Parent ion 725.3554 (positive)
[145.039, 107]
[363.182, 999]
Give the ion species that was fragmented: [2M+H]+. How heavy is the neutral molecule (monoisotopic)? 362.1743. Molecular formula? C21H22N4O2. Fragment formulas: 363.182 C21H23N4O2+; 145.039 C8H5N2O+. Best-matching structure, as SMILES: c1(C(=O)N2CCN(C(=O)c3cnn4ccccc34)CC2)ccc(CC)cc1. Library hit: 1-(4-ethylbenzoyl)-4-{pyrazolo[1,5-a]pyridine-3-carbonyl}piperazine. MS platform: Bruker timsTOF Pro 2. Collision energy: 20 eV. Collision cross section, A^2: 281.3.
